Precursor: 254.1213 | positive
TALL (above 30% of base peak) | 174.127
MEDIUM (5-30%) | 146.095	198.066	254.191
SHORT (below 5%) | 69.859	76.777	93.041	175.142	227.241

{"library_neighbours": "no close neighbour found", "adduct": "[M+H-CH3OH]+", "neutral_mass": "285.1399", "candidate_formulas": "C14H23NO3S (+1.3 ppm), C11H22ClF2N3O (-6.0 ppm), C13H26Cl2FN (-8.4 ppm); 20 CHNOPSFCl formulas within 10 ppm", "formula": "C14H23NO3S", "smiles": "CCCC(CNc1ccccc1CS(C)(=O)=O)OC", "name": "2-(methanesulfonylmethyl)-N-(2-methoxypentyl)aniline", "instrument": "Bruker timsTOF Pro 2", "collision_energy": "20 eV", "ccs": "156.0"}
